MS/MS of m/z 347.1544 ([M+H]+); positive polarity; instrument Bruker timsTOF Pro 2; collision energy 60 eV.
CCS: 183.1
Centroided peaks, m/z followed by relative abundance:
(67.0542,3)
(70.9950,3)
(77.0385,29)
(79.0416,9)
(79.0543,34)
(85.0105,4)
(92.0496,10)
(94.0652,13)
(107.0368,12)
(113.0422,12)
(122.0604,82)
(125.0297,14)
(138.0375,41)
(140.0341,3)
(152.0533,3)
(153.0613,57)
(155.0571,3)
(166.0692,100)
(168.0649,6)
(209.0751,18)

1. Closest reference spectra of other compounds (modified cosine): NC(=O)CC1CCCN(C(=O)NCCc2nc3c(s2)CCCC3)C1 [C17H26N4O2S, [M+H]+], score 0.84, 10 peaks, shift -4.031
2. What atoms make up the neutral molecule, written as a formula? C17H22N4O2S
3. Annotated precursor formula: C17H23N4O2S+
4. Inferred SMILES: COc1cccc(CNC(=O)NCCc2nc3c(s2)CCCC3)n1
